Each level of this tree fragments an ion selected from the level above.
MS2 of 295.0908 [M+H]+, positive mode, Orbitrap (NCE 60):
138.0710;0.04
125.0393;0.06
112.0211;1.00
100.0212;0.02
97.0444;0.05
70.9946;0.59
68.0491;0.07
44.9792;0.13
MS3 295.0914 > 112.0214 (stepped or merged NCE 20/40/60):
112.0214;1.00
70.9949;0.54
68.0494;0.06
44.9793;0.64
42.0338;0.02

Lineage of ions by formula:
C14H16FN2O2S+ -(C9H10FNO2)-> C5H6NS+
Question: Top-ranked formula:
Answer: C14H15FN2O2S
Question: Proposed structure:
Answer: c1cccc(C(C(=O)O)N(C)Cc2cnc(C)s2)c1F
